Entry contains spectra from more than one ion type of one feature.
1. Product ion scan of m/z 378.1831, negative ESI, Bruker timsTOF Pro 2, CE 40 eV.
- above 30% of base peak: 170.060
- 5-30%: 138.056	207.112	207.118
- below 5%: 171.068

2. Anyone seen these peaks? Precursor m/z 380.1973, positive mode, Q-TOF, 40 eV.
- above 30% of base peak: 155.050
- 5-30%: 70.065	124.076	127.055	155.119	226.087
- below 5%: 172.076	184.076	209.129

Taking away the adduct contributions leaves 379.1904 from 378.1831 as [M-H]-; 379.1900 from 380.1973 as [M+H]+.
1. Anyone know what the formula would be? C22H25N3O3
2. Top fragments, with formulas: from the [M+H]+ precursor, 226.087 C14H12NO2+, 155.119 C8H15N2O+, 155.050 C11H7O+, 124.076 C7H10NO+, 70.065 C4H8N+
3. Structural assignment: C1CC1NC(=O)C1CCCN1C(=O)CCNC(=O)c1ccc2ccccc2c1
